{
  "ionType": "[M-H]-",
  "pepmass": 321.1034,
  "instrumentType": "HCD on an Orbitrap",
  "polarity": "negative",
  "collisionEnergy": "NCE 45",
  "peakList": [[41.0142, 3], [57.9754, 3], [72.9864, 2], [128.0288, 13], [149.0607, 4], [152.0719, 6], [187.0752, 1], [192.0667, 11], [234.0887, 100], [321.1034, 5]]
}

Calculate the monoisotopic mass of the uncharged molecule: 322.1100. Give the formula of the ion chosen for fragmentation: C14H17N4O3S-. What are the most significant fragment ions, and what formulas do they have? 192.0667 C10H10NO3-, 152.0719 C8H10NO2-, 149.0607 C9H9O2-, 128.0288 C4H6N3S-, 41.0142 CHN2-. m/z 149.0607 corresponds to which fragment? C9H9O2-. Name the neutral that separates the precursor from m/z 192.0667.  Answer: C4H7N3S. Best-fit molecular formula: C14H18N4O3S. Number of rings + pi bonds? 8. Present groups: amide; imide. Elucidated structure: CCc1nnc(NC(=O)CN2C(=O)C3CCCCC3C2=O)s1.
